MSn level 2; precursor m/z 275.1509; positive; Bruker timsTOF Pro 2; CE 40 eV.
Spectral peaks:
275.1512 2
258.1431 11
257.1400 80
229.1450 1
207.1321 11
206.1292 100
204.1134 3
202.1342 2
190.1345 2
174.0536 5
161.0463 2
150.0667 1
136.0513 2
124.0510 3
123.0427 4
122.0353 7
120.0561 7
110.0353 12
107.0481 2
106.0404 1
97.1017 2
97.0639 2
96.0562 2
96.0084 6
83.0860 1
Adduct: [M+H]+
Neutral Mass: 274.1430
Precursor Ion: C14H19N4O2+
Fragments: 257.1400 C14H17N4O+, 206.1292 C11H16N3O+, 204.1134 C11H14N3O+, 122.0353 C5H4N3O+, 120.0561 C6H6N3+, 110.0353 C4H4N3O+, 96.0084 C4H2NO2+
Neutral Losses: H2O (water) to 257.1400
Formula: C14H18N4O2
Rdbe: 8
Groups: amide, pyrazole
Name: N-[3-(cyclohexylmethyl)-1H-pyrazol-5-yl]-1,2-oxazole-3-carboxamide
Smiles: O=C(Nc1cc(CC2CCCCC2)n[nH]1)c1ccon1
